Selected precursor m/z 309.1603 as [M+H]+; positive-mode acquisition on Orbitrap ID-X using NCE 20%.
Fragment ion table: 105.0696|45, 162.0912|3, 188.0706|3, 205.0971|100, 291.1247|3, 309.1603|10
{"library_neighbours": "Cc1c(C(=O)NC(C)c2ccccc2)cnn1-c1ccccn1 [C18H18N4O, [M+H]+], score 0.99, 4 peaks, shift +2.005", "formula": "C19H20N2O2", "fragments": "291.1247 C19H17NO2+, 205.0971 C11H13N2O2+, 162.0912 C10H12NO+, 105.0696 C8H9+", "smiles": "CC(NC(=O)c1ccc(NC(=O)C2CC2)cc1)c1ccccc1", "name": "4-[(cyclopropylcarbonyl)amino]-N-(1-phenylethyl)benzamide"}
